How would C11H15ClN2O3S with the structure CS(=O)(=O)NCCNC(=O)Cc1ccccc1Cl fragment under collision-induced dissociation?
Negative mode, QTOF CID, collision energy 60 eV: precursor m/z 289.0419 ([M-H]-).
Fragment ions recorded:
Ion at 63.962, int. 17; Ion at 64.970, int. 26; Ion at 78.973, int. 40; Ion at 78.985, int. 11; Ion at 91.981, int. 100; Ion at 93.996, int. 33; Ion at 122.015, int. 14; Ion at 122.018, int. 2; Ion at 137.040, int. 15
Ion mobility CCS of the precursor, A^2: 163.5
